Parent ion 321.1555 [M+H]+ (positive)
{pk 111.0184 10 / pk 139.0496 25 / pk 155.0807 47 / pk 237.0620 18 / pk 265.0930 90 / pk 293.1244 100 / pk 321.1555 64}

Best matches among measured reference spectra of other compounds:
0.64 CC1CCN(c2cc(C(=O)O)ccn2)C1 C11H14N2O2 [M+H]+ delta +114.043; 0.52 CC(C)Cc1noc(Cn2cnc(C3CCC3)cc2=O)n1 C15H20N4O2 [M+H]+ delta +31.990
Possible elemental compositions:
C15H20N4O4 (-0.7 ppm), C12H24ClF3N2O2 (+1.2 ppm), C11H24F3N2O3P (+1.7 ppm); 17 CHNOPSFCl formulas within 5 ppm
Which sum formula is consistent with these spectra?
C15H20N4O4
What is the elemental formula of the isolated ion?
C15H21N4O4+
Top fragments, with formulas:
293.1244 C13H17N4O4+; 265.0930 C11H13N4O4+; 155.0807 C7H11N2O2+; 139.0496 C6H7N2O2+
Identify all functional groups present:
ester; pyrazole; pyrimidine
Tentative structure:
n1c(OCC)cc(OCC)nc1-n1ncc(C(=O)OCC)c1C
MS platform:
Orbitrap ID-X
Collision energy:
30% (normalized)
